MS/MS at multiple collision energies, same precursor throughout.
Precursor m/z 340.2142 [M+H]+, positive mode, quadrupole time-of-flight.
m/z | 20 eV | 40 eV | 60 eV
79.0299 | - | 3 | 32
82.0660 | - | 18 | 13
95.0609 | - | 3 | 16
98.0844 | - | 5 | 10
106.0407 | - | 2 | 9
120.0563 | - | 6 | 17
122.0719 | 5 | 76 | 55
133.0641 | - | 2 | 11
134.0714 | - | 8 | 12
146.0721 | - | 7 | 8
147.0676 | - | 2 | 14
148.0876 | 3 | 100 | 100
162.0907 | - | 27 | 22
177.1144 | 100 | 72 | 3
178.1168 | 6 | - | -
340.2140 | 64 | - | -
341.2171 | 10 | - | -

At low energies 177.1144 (C9H13N4+) dominates the spectrum; 148.0876 (C8H10N3+) does so at high energies.
1. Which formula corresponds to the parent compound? C19H25N5O
2. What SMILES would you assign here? Cc1cc(C)c(NC(=O)CN2CCN(c3cnccn3)CC2)c(C)c1
